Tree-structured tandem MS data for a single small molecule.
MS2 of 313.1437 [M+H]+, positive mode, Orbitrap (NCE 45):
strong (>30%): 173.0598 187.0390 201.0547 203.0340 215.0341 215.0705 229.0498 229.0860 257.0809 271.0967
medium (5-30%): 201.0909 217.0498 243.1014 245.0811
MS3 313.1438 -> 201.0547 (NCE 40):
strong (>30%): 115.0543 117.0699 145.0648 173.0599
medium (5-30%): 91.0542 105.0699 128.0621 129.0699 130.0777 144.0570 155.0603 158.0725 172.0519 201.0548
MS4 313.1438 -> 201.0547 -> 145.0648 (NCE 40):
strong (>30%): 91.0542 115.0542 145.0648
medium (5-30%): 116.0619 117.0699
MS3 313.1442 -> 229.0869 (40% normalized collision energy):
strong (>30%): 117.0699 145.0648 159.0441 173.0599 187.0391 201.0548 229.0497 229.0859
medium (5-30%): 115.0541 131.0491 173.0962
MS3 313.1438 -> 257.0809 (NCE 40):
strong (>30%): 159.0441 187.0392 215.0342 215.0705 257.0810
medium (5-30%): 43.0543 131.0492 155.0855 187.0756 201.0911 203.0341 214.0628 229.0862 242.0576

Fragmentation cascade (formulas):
C19H21O4+ -(C7H12O)-> C12H9O3+ -(C2O2)-> C10H9O+
C19H21O4+ -(C5H8O)-> C14H13O3+
C19H21O4+ -(C4H8)-> C15H13O4+
FORMULA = C19H20O4
CLASS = Coumarins and derivatives / Pyranocoumarins
NAME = nor-Dentatin
SMILES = C=CC(C)(C)c1c2c(c(O)c3ccc(=O)oc13)C=CC(C)(C)O2
